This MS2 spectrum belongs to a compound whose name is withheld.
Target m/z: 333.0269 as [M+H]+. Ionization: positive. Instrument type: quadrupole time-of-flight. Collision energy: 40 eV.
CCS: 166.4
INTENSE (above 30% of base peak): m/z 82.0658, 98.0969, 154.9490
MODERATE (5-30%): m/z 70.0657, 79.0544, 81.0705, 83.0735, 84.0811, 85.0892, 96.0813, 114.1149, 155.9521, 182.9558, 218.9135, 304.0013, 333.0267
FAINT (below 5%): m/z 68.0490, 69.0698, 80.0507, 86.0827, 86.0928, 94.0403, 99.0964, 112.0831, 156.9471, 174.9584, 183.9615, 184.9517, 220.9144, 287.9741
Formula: C12H17BrN2O2S
Smiles: CC1(C)NCCC1NS(=O)(=O)c1cccc(Br)c1
Name: 3-bromo-N-(2,2-dimethylpyrrolidin-3-yl)benzene-1-sulfonamide
